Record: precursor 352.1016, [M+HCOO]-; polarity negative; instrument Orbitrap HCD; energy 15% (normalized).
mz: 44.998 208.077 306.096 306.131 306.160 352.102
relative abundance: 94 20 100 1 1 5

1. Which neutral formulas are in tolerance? C16H18FNO2S (-2.7 ppm), C10H17F4NO5 (-2.9 ppm), C8H17ClF3N5O2 (+3.6 ppm); 20 CHNOPSFCl formulas within 5 ppm
2. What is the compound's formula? C16H18FNO2S
3. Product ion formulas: 306.096 C16H17FNO2S-
4. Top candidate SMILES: c1cc(F)ccc1CC(=O)NCC(C)(O)Cc1ccsc1
